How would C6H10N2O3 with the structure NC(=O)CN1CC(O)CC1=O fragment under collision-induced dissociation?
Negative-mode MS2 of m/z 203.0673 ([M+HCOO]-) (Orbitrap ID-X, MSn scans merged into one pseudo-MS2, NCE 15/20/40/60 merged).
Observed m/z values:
44.9977	100
139.0508	9	C6H7N2O2-
157.0610	7
41.9983	6	CNO-
